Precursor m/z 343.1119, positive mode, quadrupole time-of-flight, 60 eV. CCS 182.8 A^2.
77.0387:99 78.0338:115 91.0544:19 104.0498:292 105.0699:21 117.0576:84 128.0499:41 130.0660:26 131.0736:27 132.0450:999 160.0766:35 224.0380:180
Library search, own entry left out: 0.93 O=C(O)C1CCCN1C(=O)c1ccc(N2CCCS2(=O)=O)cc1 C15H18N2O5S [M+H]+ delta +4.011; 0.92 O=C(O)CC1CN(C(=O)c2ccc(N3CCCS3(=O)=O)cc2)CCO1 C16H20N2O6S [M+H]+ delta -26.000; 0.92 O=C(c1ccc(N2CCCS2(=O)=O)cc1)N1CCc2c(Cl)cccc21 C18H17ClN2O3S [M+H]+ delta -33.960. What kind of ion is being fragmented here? [M+H]+. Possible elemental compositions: C18H18N2O3S (+2.4 ppm), C21H14F4 (+4.3 ppm), C10H15ClN10O2 (-6.4 ppm); 89 CHNOPSFCl formulas within 10 ppm. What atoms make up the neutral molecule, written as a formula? C18H18N2O3S. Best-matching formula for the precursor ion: C18H19N2O3S+. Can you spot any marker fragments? 77.0387 = phenyl. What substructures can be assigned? amide; aniline nitrogen; sulfonamide; benzene ring. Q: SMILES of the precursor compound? O=C(c1ccc(N2CCCS2(=O)=O)cc1)N1CCc2ccccc21.
